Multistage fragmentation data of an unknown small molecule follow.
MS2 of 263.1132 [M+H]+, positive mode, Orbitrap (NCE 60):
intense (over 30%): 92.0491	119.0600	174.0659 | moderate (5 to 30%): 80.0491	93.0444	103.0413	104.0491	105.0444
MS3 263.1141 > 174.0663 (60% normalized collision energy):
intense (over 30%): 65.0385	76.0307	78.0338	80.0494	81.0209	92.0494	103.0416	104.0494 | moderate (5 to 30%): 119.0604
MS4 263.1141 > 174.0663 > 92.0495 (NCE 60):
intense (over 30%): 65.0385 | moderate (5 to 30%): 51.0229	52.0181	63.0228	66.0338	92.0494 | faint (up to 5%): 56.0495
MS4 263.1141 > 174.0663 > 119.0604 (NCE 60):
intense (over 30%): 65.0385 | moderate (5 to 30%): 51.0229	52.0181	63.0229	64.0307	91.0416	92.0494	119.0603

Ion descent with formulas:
C12H15N4O3+ -(C3H7NO2)-> C9H8N3O+ -(C2HNO)-> C7H7N2+
Molecular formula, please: C12H14N4O3
Enter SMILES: CC(NC(=O)c1cnn(C)c1-n1cccc1)C(=O)O
